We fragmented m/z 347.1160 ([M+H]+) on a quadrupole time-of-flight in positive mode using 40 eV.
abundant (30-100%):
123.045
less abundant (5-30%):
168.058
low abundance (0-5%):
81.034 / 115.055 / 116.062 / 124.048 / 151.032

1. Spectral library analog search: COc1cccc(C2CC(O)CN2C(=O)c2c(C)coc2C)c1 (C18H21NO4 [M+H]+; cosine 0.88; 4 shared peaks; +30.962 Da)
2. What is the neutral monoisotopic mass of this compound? 346.1084
3. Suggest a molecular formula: C18H19ClN2O3
4. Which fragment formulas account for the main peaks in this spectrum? 168.058 C9H11ClN+, 123.045 C7H7O2+, 81.034 C5H5O+
5. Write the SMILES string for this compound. Cc1cc(C(=O)NCC(=O)NC2(c3ccc(Cl)cc3)CC2)c(C)o1
6. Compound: N-[1-(4-chlorophenyl)cyclopropyl]-2-[(2,5-dimethylfuran-3-yl)formamido]acetamide
